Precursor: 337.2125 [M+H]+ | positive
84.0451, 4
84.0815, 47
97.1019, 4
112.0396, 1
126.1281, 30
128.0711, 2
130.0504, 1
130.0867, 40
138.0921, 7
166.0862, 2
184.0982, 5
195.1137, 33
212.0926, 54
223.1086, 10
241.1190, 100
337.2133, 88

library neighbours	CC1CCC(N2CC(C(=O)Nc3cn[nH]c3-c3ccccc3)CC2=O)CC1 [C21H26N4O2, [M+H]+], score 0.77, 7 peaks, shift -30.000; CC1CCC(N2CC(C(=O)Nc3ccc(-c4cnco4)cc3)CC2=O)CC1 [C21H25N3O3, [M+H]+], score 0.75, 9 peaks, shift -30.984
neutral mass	336.2049
candidate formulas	C18H28N2O4 (+0.9 ppm), C18H31ClF2O (+6.2 ppm), C18H29ClN4 (-8.5 ppm), C15H32N2O4S (-9.1 ppm); 25 CHNOPSFCl formulas within 10 ppm
formula	C18H28N2O4
precursor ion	C18H29N2O4+
smiles	O=C(O)C1CCCCN1C(=O)C1CC(=O)N(C2CCCCCC2)C1
instrument	Bruker timsTOF Pro 2
collision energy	stepped 20/40/60 eV
ccs	182.6
